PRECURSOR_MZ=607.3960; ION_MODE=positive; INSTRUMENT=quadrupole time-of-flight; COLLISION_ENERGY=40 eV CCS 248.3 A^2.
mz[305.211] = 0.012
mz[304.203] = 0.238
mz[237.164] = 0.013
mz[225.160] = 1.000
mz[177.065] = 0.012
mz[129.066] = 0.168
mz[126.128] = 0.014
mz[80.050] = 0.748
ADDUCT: [2M+H]+
FORMULA: C17H25N3O2
GROUPS: amide, lactam
SMILES: O=C(NCc1ccc[nH]1)C1CC(=O)N(C2CCCCCC2)C1
